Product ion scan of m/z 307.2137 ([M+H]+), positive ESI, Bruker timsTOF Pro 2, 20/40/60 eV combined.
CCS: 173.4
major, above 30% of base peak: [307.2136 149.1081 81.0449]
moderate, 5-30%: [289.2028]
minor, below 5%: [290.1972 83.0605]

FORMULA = C16H26N4O2
SMILES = NC(=O)CC1(O)CCCN(Cc2ccn(C3CCCC3)n2)C1
